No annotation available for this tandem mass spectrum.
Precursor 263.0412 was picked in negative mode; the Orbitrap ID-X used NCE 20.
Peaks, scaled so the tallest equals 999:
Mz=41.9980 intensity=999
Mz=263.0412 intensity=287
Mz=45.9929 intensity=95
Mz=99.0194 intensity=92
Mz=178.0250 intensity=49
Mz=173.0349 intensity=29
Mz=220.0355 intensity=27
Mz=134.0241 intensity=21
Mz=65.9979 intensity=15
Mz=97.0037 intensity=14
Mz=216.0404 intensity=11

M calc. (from [M-H]-): 263.0412 + 1.0073 = 264.0485 Da
19 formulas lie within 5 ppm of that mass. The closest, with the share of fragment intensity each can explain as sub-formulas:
C8H10F2N4O2S -2.9 ppm, 97%
C10H8N4O5 -3.8 ppm, 99%
C9H14FN2O2PS -4.9 ppm, 97%
Parsimony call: C10H8N4O5 (-3.8 ppm, RDBE 9) beats C8H10F2N4O2S, which covers the fragments equally but needs more heteroatom kinds.
Diagnostic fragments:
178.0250 C7H4N3O3-, loss of C3H3NO2
99.0194 C3H3N2O2-, loss of C7H4N2O3
45.9929 NO2-, loss of C10H7N3O3
41.9980 CNO-, loss of C9H7N3O4; cyanate
The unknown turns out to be Furagin; its formula is C10H8N4O5 and its SMILES is O=C1CN(N=CC=Cc2ccc([N+](=O)[O-])o2)C(=O)N1.
